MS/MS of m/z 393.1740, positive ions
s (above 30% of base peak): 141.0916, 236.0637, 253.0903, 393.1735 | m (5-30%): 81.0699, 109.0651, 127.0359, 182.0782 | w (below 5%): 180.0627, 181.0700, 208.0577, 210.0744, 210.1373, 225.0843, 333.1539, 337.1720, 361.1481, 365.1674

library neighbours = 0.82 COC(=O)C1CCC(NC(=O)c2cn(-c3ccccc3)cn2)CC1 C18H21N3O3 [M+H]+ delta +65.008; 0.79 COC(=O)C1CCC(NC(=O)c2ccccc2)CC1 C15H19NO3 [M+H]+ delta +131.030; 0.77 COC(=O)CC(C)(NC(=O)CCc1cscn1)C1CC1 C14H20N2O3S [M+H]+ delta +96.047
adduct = [M+H]+
neutral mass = 392.1660
formula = C19H22F2N4O3
groups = ester, amide, methoxy, benzene ring, aryl fluoride
smiles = O=C(NC1CCC(C(=O)OC)CC1)c1nnn(Cc2ccc(F)cc2F)c1C
instrument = Bruker timsTOF Pro 2
collision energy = 20 eV
ccs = 200.8
